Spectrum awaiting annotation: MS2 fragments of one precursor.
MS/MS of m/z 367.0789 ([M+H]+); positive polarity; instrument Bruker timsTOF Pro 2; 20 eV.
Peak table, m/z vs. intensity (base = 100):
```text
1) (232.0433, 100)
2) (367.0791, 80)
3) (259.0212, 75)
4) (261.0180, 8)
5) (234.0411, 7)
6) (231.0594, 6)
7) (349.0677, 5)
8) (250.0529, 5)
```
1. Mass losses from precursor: H2O (water) to 349.0677
2. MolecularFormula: C16H18N2O4S2
3. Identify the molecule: N-(1,1-dioxo-1lambda6-thiolan-3-yl)-2-[(4-methylphenoxy)methyl]-1,3-thiazole-4-carboxamide
4. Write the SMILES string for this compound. Cc1ccc(OCc2nc(C(=O)NC3CCS(=O)(=O)C3)cs2)cc1
